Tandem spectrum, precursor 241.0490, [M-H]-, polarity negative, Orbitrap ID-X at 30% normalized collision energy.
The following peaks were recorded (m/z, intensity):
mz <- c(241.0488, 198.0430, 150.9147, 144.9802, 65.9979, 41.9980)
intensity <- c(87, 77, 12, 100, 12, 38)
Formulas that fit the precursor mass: C5H9F3N6S (+0.5 ppm), C8H19O2PS2 (-0.5 ppm), C9H19ClOS2 (-1.3 ppm), C9H11ClN4O2 (-3.2 ppm); 14 CHNOPSFCl formulas within 5 ppm
From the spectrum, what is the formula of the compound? C9H11ClN4O2
MS2 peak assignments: 198.0430 C8H9ClN3O-, 144.9802 C4H2ClN2O2-
How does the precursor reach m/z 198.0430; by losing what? CHNO
State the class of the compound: Organoheterocyclic compounds > Diazines > Pyrimidines and pyrimidine derivatives
Connectivity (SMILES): N=C1CCCN1Cc1nc(O)nc(O)c1Cl
Common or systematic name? Tipiracil
